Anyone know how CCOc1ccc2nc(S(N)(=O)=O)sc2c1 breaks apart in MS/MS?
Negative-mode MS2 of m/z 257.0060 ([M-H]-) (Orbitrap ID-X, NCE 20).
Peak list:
77.9649, 36 "NO2S-"
148.9931, 7 "C7H3NOS-"
164.0040, 9
178.0322, 100 "C9H8NOS-"
193.0430, 14
257.0049, 27 "C9H9N2O3S2-"
